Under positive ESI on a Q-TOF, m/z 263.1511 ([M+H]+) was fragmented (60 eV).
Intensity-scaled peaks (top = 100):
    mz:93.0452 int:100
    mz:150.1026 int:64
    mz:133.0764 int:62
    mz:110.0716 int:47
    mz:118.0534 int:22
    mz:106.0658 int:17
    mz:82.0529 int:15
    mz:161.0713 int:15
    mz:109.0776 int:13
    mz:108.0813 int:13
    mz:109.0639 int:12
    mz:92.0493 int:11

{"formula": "C13H18N4O2", "groups": "amide; primary amine; pyridine", "smiles": "CC(C)(N)C(=O)Nc1ccc(NC(=O)C2CC2)nc1"}
